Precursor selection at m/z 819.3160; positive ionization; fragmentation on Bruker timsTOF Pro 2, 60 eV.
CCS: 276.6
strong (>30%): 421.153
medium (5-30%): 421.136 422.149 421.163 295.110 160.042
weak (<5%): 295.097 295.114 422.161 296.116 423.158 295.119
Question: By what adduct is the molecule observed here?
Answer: [2M+Na]+
Question: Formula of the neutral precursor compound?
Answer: C25H22N2O3
Question: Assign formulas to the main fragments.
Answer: 421.153 C25H22N2NaO3+
Question: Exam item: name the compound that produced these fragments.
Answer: 4-[(1,3-dioxo-2,3-dihydro-1H-isoindol-2-yl)methyl]-N-methyl-N-(1-phenylethyl)benzamide
Question: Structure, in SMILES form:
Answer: c1cc(CN2C(=O)c3ccccc3C2=O)ccc1C(=O)N(C)C(C)c1ccccc1
